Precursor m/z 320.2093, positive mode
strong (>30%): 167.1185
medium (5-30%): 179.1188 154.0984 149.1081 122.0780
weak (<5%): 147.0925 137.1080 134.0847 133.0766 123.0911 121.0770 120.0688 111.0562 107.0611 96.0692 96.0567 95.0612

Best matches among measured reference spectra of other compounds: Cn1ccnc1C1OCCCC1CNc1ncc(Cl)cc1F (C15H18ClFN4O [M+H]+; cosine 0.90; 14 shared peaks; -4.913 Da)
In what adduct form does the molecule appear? [M+H]+
Calculate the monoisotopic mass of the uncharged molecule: 319.2008
Anyone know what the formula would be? C16H25N5O2
What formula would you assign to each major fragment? 179.1188 C10H15N2O+, 167.1185 C9H15N2O+, 154.0984 C7H12N3O+
Title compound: 1-(2-methoxyethyl)-N-{[(2R,3S)-2-(1-methyl-1H-imidazol-2-yl)oxan-3-yl]methyl}-1H-pyrazol-3-amine
Inferred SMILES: COCCn1ccc(NCC2CCCOC2c2nccn2C)n1
Instrument: Bruker timsTOF Pro 2
Energy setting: 40 eV
